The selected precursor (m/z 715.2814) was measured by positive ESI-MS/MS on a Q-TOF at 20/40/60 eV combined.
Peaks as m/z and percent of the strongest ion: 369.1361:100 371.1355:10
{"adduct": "[2M+Na]+", "formula": "C17H22N4O2S", "rdbe": "9"}
